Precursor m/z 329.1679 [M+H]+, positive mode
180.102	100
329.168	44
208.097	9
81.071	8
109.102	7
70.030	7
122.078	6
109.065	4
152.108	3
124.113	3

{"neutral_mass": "328.1598", "formula": "C16H22F2N2O3", "fragments": "208.097 C11H14NO3+, 81.071 C6H9+, 70.030 C3H4NO+", "rdbe": "6", "smiles": "CC(C(=O)N1CC(CC(F)F)C1)N1C(=O)C2CCCCC2C1=O", "instrument": "Bruker timsTOF Pro 2", "collision_energy": "20/40/60 eV combined", "ccs": "175.1"}
